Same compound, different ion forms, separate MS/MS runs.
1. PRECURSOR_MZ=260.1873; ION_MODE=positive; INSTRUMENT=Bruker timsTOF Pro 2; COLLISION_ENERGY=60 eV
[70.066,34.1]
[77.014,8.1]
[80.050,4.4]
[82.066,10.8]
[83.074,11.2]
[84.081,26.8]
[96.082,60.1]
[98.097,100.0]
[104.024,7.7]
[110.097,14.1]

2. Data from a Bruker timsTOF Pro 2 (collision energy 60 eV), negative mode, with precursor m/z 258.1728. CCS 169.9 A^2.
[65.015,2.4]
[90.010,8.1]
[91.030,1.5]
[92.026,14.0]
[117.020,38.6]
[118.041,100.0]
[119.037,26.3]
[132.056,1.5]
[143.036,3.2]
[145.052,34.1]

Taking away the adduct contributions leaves 259.1800 from 260.1873 as [M+H]+, 259.1801 from 258.1728 as [M-H]-.
Q: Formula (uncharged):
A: C14H21N5
Q: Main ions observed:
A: from the [M+H]+ precursor, 110.097 C7H12N+; 98.097 C6H12N+; 96.082 C6H10N+; 84.081 C5H10N+; 70.066 C4H8N+
Q: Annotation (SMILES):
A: CCCCN1CCC(Nc2cnc(C#N)cn2)CC1
